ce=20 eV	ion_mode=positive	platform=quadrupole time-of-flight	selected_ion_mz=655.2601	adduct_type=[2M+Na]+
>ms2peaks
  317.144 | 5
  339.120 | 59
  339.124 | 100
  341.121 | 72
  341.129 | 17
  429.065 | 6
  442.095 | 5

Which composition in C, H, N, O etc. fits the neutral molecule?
C18H21ClN2O
